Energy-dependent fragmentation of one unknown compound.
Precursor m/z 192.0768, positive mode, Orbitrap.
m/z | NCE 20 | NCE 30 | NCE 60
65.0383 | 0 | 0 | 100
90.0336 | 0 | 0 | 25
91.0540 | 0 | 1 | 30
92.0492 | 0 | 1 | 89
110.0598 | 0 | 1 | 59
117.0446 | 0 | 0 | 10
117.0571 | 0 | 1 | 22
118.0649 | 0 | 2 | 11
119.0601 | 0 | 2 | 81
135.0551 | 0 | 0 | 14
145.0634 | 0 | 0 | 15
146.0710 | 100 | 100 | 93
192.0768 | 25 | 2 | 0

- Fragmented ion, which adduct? [M+H]+
- Give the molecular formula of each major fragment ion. 146.0710 C8H8N3+, 145.0634 C8H7N3+
- MolecularFormula: C9H9N3O2
- Translate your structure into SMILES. Cc1cnc2c(cnn2CC(=O)O)c1
